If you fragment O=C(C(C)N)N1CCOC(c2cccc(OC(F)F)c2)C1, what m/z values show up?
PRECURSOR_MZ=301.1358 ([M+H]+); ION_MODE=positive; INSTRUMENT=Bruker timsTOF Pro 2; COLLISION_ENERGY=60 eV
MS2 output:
[90.047 23, 91.055 100 C7H7+, 115.054 33 C9H7+, 117.057 73, 118.063 70, 127.054 37 C10H7+, 129.059 38, 157.045 32]
